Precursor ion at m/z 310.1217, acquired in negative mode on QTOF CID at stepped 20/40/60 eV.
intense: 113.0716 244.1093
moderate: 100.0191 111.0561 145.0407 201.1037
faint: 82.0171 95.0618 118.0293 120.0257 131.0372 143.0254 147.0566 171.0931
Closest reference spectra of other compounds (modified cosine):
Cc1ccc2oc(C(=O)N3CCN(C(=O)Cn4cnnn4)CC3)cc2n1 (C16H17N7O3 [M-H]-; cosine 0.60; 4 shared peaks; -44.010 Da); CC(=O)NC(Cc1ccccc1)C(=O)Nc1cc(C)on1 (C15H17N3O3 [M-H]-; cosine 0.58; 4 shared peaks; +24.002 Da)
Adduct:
[M+HCOO]-
Neutral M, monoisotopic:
265.1227
From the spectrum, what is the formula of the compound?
C13H16FN3O2
Structure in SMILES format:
CCC(CO)NC(=O)NCc1cc(C#N)ccc1F
